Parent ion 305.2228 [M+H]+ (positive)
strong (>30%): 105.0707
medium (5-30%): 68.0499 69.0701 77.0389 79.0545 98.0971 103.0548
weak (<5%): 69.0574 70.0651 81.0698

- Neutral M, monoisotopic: 304.2151
- Formulas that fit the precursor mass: C18H28N2O2 (+1.5 ppm), C15H29FN2O3 (-2.3 ppm), C16H33O3P (-4.0 ppm), C15H32N2O2S (-9.6 ppm); 9 CHNOPSFCl formulas within 10 ppm
- Proposed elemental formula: C18H28N2O2
- Does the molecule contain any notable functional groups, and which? alcohol; urea; benzene ring; pyrrolidine
- Proposed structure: CCC(Cc1ccc(C)cc1)NC(=O)N1CCC(C(C)O)C1
- MS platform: Bruker timsTOF Pro 2
- Which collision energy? 60 eV
- CCS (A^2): 174.7
